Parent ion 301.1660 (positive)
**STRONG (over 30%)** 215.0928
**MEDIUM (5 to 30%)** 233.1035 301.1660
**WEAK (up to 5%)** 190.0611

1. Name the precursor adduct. [M+H]+
2. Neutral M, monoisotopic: 300.1586
3. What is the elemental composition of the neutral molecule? C16H20N4O2
4. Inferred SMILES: CCC1(C)COCCN1C(=O)c1cc(-n2cccn2)ccn1
5. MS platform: Orbitrap ID-X
6. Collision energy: NCE 15%
